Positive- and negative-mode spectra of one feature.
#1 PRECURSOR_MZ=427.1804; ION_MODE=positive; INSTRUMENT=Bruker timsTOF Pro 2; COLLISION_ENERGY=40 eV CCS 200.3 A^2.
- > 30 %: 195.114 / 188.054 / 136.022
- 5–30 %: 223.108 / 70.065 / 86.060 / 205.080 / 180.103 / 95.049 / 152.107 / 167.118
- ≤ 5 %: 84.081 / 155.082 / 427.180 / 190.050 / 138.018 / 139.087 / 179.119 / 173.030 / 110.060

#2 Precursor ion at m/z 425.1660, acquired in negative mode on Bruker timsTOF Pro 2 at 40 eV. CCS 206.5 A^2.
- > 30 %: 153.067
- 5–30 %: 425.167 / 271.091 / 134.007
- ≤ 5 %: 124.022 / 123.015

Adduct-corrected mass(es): 426.1731 from 427.1804 as [M+H]+; 426.1733 from 425.1660 as [M-H]-.
- MolecularFormula: C22H26N4O3S
- Peak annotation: from the [M+H]+ precursor, 223.108 C11H15N2O3+; 195.114 C10H15N2O2+; 188.054 C11H10NS+; 136.022 C7H6NS+; 70.065 C4H8N+
- Resolved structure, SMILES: O=C1NC2(CCCC2)C(=O)N1CCCC(=O)N1CCCC1c1nc2ccccc2s1
